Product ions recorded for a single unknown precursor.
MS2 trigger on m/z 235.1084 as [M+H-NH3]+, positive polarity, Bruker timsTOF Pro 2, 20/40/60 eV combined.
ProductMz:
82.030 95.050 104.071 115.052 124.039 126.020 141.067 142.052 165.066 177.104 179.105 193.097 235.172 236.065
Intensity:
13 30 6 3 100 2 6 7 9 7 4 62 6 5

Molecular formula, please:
C12H17N3O3
Deduced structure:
Cc1nc(C(=O)NC2(CC(N)=O)CCC2)c(C)o1
